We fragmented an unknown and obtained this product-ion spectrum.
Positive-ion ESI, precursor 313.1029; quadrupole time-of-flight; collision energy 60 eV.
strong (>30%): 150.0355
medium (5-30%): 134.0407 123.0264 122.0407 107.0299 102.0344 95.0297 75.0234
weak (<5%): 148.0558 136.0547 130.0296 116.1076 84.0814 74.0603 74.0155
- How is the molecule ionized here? [M+H]+
- Elemental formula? C14H17FN2O3S
- Structure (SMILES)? CC1COCCN(S(=O)(=O)c2c[nH]c3cccc(F)c23)C1
